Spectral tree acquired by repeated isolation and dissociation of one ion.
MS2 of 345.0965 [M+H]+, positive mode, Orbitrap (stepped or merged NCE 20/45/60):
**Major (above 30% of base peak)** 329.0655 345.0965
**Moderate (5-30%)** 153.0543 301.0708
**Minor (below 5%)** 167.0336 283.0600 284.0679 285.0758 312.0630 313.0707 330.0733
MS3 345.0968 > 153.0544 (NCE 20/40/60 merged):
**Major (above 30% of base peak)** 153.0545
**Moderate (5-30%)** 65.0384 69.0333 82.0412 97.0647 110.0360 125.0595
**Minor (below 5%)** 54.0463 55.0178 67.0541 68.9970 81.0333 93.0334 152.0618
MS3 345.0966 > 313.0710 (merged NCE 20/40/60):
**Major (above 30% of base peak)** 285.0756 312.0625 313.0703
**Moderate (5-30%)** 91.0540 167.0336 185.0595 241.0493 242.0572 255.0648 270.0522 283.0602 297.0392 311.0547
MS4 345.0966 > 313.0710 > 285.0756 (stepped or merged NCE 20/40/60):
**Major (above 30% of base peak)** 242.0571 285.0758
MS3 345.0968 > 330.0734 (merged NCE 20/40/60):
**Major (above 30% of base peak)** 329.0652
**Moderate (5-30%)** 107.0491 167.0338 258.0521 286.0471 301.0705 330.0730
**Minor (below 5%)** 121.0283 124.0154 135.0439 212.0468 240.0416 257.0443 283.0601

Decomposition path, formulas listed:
C18H17O7+ -(CH4O)-> C17H13O6+ -(CO)-> C16H13O5+
C18H17O7+ -(CH3)-> C17H14O7+
- Suggest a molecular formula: C18H16O7
- What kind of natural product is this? Shikimates and Phenylpropanoids; Flavonoids
- SMILES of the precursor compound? c12cc(OC)cc(O)c1c(=O)c(O)c(-c1ccc(OC)c(OC)c1)o2
- Structure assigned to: Quercetin 3',4',7-trimethyl ether
